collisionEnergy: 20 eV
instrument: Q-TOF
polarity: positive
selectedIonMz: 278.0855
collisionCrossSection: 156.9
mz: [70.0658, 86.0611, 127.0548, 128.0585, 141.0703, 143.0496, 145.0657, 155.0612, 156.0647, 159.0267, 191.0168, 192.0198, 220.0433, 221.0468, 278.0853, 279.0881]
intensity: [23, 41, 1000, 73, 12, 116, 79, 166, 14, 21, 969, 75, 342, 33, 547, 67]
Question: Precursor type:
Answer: [M+H]+
Question: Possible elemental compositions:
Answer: C7H15N7OS2 (+1.0 ppm), C14H15NO3S (+3.5 ppm), C6H11F4N5O3 (-5.7 ppm), C7H12FN7O2S (+9.0 ppm); 30 CHNOPSFCl formulas within 10 ppm
Question: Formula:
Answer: C14H15NO3S
Question: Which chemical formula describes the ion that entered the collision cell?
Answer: C14H16NO3S+
Question: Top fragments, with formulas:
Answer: 220.0433 C11H10NO2S+, 191.0168 C10H7O2S+, 127.0548 C10H7+, 86.0611 C4H8NO+
Question: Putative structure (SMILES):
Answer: O=S(=O)(c1cccc2ccccc12)N1CC(CO)C1
